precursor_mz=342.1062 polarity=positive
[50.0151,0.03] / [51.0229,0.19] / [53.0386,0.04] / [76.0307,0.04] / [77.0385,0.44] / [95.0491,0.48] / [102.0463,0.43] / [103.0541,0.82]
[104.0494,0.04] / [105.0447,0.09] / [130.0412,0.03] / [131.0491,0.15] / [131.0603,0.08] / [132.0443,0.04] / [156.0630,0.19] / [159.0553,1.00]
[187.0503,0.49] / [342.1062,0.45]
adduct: [M+H]+
candidate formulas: C15H14F3N3O3 (+0.6 ppm), C10H20FN5O3S2 (-0.7 ppm), C8H14F3N9OS (-1.4 ppm), C8H20ClF3N5O2P (-1.8 ppm), C18H16FN3OS (-2.6 ppm); 40 CHNOPSFCl formulas within 5 ppm
formula: C15H14F3N3O3
groups: amide, benzene ring, morpholine, trifluoromethyl
smiles: O=C(Cc1n[nH]c(=O)c2ccccc12)N1CCOC(C(F)(F)F)C1
instrument: Orbitrap ID-X, MSn scans merged into one pseudo-MS2
collision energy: merged NCE 20/30/40/60
